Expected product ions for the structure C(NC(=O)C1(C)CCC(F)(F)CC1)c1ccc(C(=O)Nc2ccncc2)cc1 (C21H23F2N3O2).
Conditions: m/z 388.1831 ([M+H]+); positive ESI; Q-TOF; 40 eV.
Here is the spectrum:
MZ|Relative intensity (%)|assignment
96.045|60|C5H6NO+
113.077|15|C7H10F+
133.083|5|C7H11F2+
137.040|11|C8H6FO+
274.124|27|C16H17FNO2+
294.131|100|C16H18F2NO2+
368.178|10|C21H23FN3O2+
388.184|22|C21H24F2N3O2+
CCS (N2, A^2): 194.9
